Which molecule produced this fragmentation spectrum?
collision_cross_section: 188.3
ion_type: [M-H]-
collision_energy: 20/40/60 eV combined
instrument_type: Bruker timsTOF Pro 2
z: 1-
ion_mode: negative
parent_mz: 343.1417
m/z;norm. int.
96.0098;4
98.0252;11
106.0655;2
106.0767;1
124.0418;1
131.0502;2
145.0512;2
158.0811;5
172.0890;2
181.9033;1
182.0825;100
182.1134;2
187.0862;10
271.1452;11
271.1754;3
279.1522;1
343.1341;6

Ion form [M-H]-; neutral M computed as 343.1417 + 1.0073 = 344.1490.
Even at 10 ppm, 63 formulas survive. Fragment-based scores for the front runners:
C10H20N10O2S -0.5 ppm, 98%
C17H20N4O4 +1.5 ppm, 97%
C14H21FN4O5 -1.8 ppm, 97%
C11H21N8O3P +4.5 ppm, 97%
C10H17FN10O3 +6.0 ppm, 97%
Tie-break: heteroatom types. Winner C17H20N4O4 (+1.5 ppm, RDBE 10); runner-up C10H20N10O2S needs more element kinds.
The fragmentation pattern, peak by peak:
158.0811 C7H12NO3-, loss of C10H7N3O
98.0252 C4H4NO2-, loss of C13H15N3O2
96.0098 C4H2NO2-, loss of C13H17N3O2
Possible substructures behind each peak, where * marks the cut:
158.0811 *N(CC(=O)O)C1CCOCC1
Conclusion: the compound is Cc1cccc(-n2cc(C(=O)N(CC(=O)O)C3CCOCC3)nn2)c1, formula C17H20N4O4.
